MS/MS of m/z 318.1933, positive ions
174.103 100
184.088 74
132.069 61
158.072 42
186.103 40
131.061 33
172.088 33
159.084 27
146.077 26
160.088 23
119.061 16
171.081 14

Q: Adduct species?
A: [M+H]+
Q: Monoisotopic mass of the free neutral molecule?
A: 317.1852
Q: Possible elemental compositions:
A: C8H25ClFN9O (+1.8 ppm), C16H23N5O2 (+2.7 ppm), C15H27NO6 (+6.9 ppm); 15 CHNOPSFCl formulas within 10 ppm
Q: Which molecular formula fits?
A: C16H23N5O2
Q: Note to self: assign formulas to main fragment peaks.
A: 186.103 C11H12N3+, 184.088 C11H10N3+, 174.103 C10H12N3+, 172.088 C10H10N3+, 160.088 C9H10N3+, 158.072 C9H8N3+, 132.069 C8H8N2+, 131.061 C8H7N2+
Q: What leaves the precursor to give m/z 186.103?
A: C5H12N2O2
Q: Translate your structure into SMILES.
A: Cn1c(N2CCOC(CN(C)CC(N)=O)C2)nc2ccccc21
Q: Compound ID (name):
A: 2-[methyl({[4-(1-methyl-1H-1,3-benzodiazol-2-yl)morpholin-2-yl]methyl})amino]acetamide
Q: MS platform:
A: Bruker timsTOF Pro 2
Q: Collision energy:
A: 60 eV
